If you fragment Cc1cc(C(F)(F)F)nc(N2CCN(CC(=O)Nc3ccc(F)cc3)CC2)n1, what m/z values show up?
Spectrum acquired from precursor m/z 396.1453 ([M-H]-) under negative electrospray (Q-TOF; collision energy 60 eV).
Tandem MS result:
strong (>30%): 106.0416 110.0410 176.0444
medium (5-30%): 82.0292 124.0904 134.0218 150.0371 175.0488
Collision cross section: 210.0
